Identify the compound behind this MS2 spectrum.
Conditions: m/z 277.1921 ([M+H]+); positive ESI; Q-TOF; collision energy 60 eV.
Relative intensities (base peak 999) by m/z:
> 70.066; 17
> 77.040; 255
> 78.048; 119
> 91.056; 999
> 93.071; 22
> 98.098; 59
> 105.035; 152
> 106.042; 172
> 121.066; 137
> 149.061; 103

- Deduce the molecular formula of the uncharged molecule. C16H24N2O2
- What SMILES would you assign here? COc1cc(C(=O)N(C)C2CCN(C)CC2)ccc1C
- Compound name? 3-methoxy-N,4-dimethyl-N-(1-methylpiperidin-4-yl)benzamide
